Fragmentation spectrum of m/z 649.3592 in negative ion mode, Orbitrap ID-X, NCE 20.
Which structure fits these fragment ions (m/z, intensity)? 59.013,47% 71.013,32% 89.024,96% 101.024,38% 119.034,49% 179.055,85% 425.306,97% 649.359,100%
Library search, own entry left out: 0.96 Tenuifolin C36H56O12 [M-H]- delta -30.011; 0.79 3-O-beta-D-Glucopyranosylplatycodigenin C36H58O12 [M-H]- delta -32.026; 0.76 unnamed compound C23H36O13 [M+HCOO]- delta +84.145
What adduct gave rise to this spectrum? [M-H]-
What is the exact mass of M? 650.3666
What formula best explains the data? C35H54O11
Which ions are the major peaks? 425.306 C28H41O3-; 179.055 C6H11O6-; 119.034 C4H7O4-; 89.024 C3H5O3-; 59.013 C2H3O2-
Informative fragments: 59.013 = acetate or sugar cross-ring ion
SMILES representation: CC1(C)CCC2(C(=O)O)CCC3=C(CCC4C3(C)CCC3C4(C)CC(O)C(OC4OC(CO)C(O)C(O)C4O)C3(C)C(=O)O)C2C1
Identify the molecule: Fallaxsaponin A
